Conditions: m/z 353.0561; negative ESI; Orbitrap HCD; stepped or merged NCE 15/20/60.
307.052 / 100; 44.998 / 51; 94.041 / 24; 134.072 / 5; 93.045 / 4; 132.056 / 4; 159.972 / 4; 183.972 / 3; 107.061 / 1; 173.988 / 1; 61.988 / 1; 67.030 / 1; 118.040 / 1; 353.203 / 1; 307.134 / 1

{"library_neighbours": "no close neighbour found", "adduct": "[M+HCOO]-", "formula": "C14H14Cl2N4", "precursor_ion": "C15H15Cl2N4O2-", "fragments": "307.052 C14H13Cl2N4-, 159.972 C6H4Cl2N-, 134.072 C7H8N3-, 132.056 C7H6N3-, 94.041 C4H4N3-, 93.045 C5H5N2-", "smiles": "Clc1ccc(N2CCC(Nc3cnccn3)C2)cc1Cl"}
